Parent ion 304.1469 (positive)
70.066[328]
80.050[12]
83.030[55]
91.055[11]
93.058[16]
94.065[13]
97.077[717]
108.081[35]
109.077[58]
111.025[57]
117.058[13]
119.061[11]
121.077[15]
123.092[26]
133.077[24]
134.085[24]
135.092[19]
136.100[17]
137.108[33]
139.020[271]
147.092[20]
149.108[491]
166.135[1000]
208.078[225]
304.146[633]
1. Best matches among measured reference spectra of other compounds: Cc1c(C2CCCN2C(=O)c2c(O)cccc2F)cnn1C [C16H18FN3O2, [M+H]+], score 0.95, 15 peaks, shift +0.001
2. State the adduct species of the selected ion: [M+H]+
3. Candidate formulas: C16H21N3OS (-3.0 ppm), C16H18FN3O2 (+4.3 ppm), C11H16F3N7 (-7.6 ppm), C21H18FN (-8.9 ppm); 28 CHNOPSFCl formulas within 10 ppm
4. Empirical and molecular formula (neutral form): C16H18FN3O2
5. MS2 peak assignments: 208.078 C11H11FNO2+; 139.020 C7H4FO2+; 111.025 C6H4FO+; 97.077 C5H9N2+; 70.066 C4H8N+
6. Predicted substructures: amide, phenol, benzene ring, pyrrolidine, pyrazole, aryl fluoride
7. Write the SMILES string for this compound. Cc1c(C2CCCN2C(=O)c2cc(F)ccc2O)cnn1C
8. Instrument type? Bruker timsTOF Pro 2
9. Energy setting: stepped 20/40/60 eV
10. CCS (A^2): 175.3
